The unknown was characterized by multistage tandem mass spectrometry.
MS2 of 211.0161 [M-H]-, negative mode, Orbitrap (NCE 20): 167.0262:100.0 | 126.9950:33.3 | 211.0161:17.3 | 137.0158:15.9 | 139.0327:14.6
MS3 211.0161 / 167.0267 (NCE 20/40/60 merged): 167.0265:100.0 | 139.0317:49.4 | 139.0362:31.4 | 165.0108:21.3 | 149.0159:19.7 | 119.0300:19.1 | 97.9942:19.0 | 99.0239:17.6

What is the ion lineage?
C10H8ClO3-, minus CO2 gives C9H8ClO-
formula	C10H9ClO3
smiles	O=C(O)CC1OCc2cc(Cl)ccc21
